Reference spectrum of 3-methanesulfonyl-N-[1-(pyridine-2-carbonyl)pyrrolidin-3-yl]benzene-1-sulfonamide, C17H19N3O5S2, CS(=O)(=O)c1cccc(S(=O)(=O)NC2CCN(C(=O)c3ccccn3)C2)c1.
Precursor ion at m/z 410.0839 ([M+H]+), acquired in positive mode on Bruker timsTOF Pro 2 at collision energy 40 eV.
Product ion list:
[78.034, 100];
[83.061, 2];
[106.029, 66];
[135.055, 8];
[146.071, 3];
[163.076, 2];
[175.088, 8];
[410.084, 20]
CCS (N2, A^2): 183.1
